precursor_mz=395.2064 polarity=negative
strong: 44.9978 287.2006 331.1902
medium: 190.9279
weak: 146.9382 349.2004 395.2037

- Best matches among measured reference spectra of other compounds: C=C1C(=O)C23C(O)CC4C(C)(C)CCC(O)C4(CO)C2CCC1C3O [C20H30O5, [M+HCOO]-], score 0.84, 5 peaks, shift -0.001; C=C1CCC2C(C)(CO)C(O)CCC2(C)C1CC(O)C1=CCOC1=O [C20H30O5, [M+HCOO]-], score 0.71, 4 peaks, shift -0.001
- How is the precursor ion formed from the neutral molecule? [M+HCOO]-
- Which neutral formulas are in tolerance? C13H27FN6O4 (+1.2 ppm), C20H30O5 (-3.2 ppm), C18H29F3O3 (+3.8 ppm); 11 CHNOPSFCl formulas within 5 ppm
- Write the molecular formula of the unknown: C20H30O5
- Note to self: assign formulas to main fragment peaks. 331.1902 C20H27O4-, 287.2006 C19H27O2-, 44.9978 CHO2-
- NPClassifier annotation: Terpenoids; Diterpenoids
- Compound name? Andrographolide
- Resolved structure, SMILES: C=C1CCC2C(C)(CO)C(O)CCC2(C)C1CC=C1C(=O)OCC1O
- Which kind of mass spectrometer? Orbitrap ID-X
- CE: NCE 20
